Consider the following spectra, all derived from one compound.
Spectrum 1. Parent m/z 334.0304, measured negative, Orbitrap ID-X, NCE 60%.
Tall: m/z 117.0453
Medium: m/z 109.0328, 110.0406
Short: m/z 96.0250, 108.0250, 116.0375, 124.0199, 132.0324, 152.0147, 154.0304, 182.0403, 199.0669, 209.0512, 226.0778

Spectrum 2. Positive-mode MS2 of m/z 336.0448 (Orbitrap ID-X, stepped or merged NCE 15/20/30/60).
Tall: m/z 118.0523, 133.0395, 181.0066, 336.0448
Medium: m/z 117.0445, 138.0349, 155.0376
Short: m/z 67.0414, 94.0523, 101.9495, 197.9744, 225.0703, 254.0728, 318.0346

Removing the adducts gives 335.0377 from 334.0304 as [M-H]-; 335.0375 from 336.0448 as [M+H]+.
formula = C14H10FN3O4S
fragments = from the [M-H]- precursor, 117.0453 C7H5N2-, 110.0406 C6H5FN-, 108.0250 C6H3FN-
smiles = O=C(O)c1cc(F)ccc1NS(=O)(=O)c1c[nH]c2ncccc12
